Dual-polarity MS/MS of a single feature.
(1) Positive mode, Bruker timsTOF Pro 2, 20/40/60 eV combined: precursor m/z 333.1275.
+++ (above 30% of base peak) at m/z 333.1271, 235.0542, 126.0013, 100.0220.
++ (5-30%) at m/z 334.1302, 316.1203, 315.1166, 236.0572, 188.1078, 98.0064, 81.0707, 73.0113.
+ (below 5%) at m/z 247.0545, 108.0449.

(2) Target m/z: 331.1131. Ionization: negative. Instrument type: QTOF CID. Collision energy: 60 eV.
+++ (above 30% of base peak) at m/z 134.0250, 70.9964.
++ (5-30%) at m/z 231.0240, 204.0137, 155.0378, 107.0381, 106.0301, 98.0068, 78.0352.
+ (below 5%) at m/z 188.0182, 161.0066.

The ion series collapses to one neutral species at 332.1202 from 333.1275 as [M+H]+, 332.1204 from 331.1131 as [M-H]-.
{"formula": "C17H20N2O3S", "fragments": "from the [M+H]+ precursor, 315.1166 C17H19N2O2S+; 235.0542 C11H11N2O2S+; 126.0013 C5H4NOS+; 100.0220 C4H6NS+; 81.0707 C6H9+", "smiles": "C1(O)CCCCC1Oc1ccc(NC(=O)c2scnc2C)cc1"}
